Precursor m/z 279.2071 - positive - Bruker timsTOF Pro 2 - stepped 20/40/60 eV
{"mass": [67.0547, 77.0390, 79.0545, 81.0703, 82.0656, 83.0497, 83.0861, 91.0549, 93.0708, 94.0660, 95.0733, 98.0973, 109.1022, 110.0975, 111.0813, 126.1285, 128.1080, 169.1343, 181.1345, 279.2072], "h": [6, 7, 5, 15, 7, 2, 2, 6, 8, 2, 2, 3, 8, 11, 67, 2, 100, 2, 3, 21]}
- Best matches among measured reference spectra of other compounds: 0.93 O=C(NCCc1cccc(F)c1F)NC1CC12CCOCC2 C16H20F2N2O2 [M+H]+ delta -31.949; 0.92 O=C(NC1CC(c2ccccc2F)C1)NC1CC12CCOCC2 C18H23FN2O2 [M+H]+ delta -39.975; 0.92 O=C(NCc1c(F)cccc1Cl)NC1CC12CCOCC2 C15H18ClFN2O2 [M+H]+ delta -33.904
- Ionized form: [M+H]+
- Neutral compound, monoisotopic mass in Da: 278.1994
- Candidate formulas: C16H26N2O2 (+1.4 ppm), C13H27FN2O3 (-2.7 ppm), C14H31O3P (-4.5 ppm), C15H31ClO2 (-5.2 ppm); 7 CHNOPSFCl formulas within 10 ppm
- Formula: C16H26N2O2
- Which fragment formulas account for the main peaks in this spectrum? 128.1080 C7H14NO+, 111.0813 C7H11O+, 110.0975 C7H12N+, 93.0708 C7H9+, 81.0703 C6H9+
- Which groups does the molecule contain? urea
- Top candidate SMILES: O=C(NC1CCC2(CC1)CC2)NC1CC12CCOCC2
